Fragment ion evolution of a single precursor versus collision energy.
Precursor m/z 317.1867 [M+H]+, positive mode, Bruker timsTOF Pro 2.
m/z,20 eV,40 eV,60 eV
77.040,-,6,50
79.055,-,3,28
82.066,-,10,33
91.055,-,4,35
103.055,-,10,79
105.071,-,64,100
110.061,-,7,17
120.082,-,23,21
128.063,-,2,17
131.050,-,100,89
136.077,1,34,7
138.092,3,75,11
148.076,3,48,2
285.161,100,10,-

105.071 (C8H9+) becomes the base peak at high energy, while 285.161 (C17H21N2O2+) holds that role at low energy.
What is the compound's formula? C18H24N2O3
Tentative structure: COCc1cccc(CC(=O)NC2CCC(=O)NC23CCC3)c1
Title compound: 2-[3-(methoxymethyl)phenyl]-N-{6-oxo-5-azaspiro[3.5]nonan-9-yl}acetamide
